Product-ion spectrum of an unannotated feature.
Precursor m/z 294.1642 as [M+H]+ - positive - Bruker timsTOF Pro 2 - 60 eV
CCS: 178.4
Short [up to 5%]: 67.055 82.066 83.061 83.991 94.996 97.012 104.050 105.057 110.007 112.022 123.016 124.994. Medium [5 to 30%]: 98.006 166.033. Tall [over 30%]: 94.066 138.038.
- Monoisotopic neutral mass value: 293.1562
- Propose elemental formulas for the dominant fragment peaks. 166.033 C8H8NOS+; 138.038 C7H8NS+; 98.006 C4H4NS+; 94.066 C6H8N+; 83.991 C3H2NS+; 83.061 C4H7N2+
- Peak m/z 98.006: C4H4NS+
- Formula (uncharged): C15H23N3OS
- Putative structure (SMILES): CCC1CN(C(=O)c2cnc(CC3CC3)s2)CC(C)N1
